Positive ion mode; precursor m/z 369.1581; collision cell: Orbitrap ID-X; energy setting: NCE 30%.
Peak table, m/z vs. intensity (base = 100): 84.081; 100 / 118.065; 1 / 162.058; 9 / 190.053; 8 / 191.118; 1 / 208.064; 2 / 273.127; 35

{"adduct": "[M+H]+", "neutral_mass": "368.1518", "precursor_ion": "C16H25N4O4S+", "fragments": "273.127 C12H21N2O3S+, 190.053 C7H12NO3S+, 162.058 C6H12NO2S+, 84.081 C5H10N+", "diagnostic_ions": "84.081 = tetrahydropyridinium (piperidine type)", "formula": "C16H24N4O4S", "rdbe": "7", "groups": "amide; sulfonamide; piperidine", "smiles": "CS(=O)(=O)N1CCC(C(=O)N2CCCC(Oc3cnccn3)C2)CC1"}
